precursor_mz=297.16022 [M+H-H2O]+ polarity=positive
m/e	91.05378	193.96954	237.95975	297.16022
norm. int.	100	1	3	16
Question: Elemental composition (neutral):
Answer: C18H22N2O3
Question: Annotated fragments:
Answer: 91.05378 C7H7+
Question: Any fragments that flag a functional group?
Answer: 91.05378 = benzyl/tropylium
Question: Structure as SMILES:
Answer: N#CCCN(Cc1ccccc1)C(=O)C1CCCCC1C(=O)O
Question: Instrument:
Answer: Orbitrap ID-X
Question: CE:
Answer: 20% (normalized)
